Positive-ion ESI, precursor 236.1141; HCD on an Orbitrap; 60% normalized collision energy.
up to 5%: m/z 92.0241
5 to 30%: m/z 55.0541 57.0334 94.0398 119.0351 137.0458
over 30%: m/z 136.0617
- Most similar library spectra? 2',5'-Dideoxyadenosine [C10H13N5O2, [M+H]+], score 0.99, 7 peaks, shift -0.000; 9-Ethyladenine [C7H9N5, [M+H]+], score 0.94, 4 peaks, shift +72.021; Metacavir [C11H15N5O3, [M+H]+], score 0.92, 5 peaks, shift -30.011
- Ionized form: [M+H]+
- So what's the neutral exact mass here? 235.1069
- Elemental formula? C10H13N5O2
- Chemical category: Purine nucleosides / Purine 2,3-dideoxyribonucleosides
- Notes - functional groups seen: alcohol, imidazole, pyrimidine
- Canonical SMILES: Nc1ncnc2c1ncn2C1CCC(CO)O1
- What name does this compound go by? 2',3'-Dideoxyadenosine
